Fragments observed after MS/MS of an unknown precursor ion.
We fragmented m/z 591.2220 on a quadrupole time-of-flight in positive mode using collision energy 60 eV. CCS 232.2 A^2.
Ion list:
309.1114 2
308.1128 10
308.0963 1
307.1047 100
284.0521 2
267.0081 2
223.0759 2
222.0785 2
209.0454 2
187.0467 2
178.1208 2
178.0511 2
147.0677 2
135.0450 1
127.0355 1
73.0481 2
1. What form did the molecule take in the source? [2M+Na]+
2. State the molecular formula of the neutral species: C16H16N2O3
3. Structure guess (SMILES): CC1CN(C(=O)c2ccco2)c2ccccc2N(C)C1=O
